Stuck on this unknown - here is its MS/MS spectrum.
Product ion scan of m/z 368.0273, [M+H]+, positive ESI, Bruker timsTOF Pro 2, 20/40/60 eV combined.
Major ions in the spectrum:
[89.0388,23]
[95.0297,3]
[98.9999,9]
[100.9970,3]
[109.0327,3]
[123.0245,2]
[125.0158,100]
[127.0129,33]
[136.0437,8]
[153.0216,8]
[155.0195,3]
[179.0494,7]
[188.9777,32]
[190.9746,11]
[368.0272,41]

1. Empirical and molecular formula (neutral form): C15H11ClFN3O3S
2. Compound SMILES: Cc1ccc(S(=O)(=O)Nc2nnc(-c3ccc(F)cc3)o2)cc1Cl
